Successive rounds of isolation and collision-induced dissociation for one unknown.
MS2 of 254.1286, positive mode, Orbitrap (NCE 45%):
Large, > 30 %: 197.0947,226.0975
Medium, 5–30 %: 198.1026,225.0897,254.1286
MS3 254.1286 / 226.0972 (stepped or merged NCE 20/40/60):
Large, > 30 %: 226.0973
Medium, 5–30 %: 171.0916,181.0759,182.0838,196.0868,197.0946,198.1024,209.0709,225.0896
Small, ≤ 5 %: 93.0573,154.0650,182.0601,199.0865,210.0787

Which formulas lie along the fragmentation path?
C15H16N3O+, minus C2H4 gives C13H12N3O+
{"adduct": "[M+H]+", "formula": "C15H15N3O", "smiles": "CCOc1ccc2nc3cc(N)ccc3c(N)c2c1", "name": "Ethacridine"}
